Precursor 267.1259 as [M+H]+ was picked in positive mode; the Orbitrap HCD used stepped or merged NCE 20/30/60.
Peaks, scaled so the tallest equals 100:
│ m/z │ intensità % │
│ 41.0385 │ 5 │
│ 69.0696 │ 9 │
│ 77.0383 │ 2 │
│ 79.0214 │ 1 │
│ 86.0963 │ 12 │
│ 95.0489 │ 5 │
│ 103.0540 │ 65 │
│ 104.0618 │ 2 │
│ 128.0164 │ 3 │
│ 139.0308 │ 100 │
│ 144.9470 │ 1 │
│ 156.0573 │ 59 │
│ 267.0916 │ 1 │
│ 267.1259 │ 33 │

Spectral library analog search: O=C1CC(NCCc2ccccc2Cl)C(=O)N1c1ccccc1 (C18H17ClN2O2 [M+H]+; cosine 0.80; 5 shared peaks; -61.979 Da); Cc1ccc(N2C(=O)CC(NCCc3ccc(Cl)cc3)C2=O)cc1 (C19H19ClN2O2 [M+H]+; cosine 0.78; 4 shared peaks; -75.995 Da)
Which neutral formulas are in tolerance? C14H19ClN2O (+0.1 ppm), C13H19N2O2P (+0.8 ppm), C9H16F2N4O3 (-1.6 ppm), C10H20FN2O3P (-3.5 ppm); 8 CHNOPSFCl formulas within 5 ppm
Provide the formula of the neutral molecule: C14H19ClN2O
Structure, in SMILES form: O=C(NCCc1cccc(Cl)c1)NCC1CCC1
